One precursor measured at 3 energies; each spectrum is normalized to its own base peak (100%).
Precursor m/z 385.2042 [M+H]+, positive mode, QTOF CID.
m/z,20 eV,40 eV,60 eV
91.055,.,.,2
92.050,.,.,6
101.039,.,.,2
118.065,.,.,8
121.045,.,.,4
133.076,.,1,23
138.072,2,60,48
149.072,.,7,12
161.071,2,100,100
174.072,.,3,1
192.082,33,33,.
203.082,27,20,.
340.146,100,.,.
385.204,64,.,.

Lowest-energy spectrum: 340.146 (C19H19FN3O2+) on top. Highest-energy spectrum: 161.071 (C9H9N2O+) on top.
Fragments	340.146 C19H19FN3O2+; 203.082 C11H11N2O2+; 192.082 C11H11FNO+; 161.071 C9H9N2O+; 138.072 C8H9FN+; 133.076 C8H9N2+
Formula	C21H25FN4O2
Smiles	CN(C)C(CNC(=O)CCn1c(=O)n(C)c2ccccc21)c1cccc(F)c1
